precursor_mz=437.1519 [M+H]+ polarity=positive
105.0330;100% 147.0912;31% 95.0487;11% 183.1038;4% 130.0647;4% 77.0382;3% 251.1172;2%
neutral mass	436.1457
candidate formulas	C20H28F3O3PS (-0.6 ppm), C19H22ClF5N4 (-1.6 ppm), C24H24N2O4S (-2.4 ppm), C20H17F5N6 (+2.6 ppm), C24H21FN2O5 (+2.7 ppm); 120 CHNOPSFCl formulas within 5 ppm
formula	C24H24N2O4S
precursor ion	C24H25N2O4S+
fragments	147.0912 C9H11N2+; 105.0330 C7H5O+; 95.0487 C6H7O+
smiles	O=C(c1ccccc1)N1CCCc2cc(NS(=O)(=O)CCOc3ccccc3)ccc21
instrument	Orbitrap ID-X
collision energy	NCE 60%
